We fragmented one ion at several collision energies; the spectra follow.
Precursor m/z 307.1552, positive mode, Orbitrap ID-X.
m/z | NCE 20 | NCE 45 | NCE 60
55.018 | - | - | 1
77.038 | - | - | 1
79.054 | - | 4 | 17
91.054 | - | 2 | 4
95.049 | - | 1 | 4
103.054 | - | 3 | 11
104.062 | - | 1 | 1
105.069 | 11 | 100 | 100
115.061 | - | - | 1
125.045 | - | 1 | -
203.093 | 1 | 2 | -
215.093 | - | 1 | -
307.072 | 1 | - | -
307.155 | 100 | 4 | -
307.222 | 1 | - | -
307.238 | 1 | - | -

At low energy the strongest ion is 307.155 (C18H19N4O+), but at high energy 105.069 (C8H9+) outgrows it.
1. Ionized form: [M+H]+
2. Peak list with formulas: 105.069 C8H9+, 103.054 C8H7+, 79.054 C6H7+
3. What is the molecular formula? C18H18N4O
4. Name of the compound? 6-benzyl-3-(phenethylamino)-1,2,4-triazin-5(4H)-one
5. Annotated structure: O=c1nc(NCCc2ccccc2)[nH]nc1Cc1ccccc1
